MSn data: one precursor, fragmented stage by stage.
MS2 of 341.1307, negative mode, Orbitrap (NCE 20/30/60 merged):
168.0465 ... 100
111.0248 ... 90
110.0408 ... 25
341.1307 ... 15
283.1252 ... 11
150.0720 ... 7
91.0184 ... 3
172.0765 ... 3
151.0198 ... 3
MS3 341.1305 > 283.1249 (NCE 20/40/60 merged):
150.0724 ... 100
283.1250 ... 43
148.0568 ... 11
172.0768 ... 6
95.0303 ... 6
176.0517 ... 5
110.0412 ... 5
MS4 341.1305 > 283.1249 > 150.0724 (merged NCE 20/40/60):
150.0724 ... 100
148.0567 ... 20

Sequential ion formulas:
C19H18FN2O3- -(C2H2O2)-> C17H16FN2O- -(C8H7NO)-> C9H9FN-
1. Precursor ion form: [M-H]-
2. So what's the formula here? C19H19FN2O3
3. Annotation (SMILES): O=C(COc1ccc(F)cc1)NC1CCC(=O)NC1c1ccccc1
